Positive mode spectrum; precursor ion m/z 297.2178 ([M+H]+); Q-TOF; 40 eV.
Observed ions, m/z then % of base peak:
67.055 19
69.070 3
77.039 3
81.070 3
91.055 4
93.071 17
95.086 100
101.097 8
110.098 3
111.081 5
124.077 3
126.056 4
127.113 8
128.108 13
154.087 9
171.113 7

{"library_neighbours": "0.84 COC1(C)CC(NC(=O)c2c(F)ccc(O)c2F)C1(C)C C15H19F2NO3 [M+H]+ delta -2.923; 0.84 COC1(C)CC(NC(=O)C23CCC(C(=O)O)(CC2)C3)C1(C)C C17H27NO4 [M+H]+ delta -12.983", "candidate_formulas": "C16H28N2O3 (+1.8 ppm), C13H29FN2O4 (-2.1 ppm), C16H28F4 (-7.4 ppm); 10 CHNOPSFCl formulas within 10 ppm", "formula": "C16H28N2O3", "smiles": "N(C(=O)N1CCC2(CCOC2)C1)C1CC(C)(OC)C1(C)C"}
